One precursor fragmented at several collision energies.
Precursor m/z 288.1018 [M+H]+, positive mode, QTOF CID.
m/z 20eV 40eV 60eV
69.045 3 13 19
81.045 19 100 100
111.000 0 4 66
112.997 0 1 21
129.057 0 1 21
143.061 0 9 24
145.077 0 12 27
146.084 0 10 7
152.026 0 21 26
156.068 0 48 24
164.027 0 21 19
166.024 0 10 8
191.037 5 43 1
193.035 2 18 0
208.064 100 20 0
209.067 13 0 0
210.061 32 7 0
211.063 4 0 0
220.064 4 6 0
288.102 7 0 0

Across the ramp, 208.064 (C10H11ClN3+) is the base peak at the low end and 81.045 (C4H5N2+) at the high end.
FRAGMENTS: 208.064 C10H11ClN3+; 191.037 C10H8ClN2+; 156.068 C10H8N2+; 143.061 C9H7N2+; 111.000 C6H4Cl+; 81.045 C4H5N2+; 69.045 C3H5N2+
FORMULA: C14H14ClN5
SMILES: Cc1c(NCc2ncc[nH]2)cnn1-c1cccc(Cl)c1
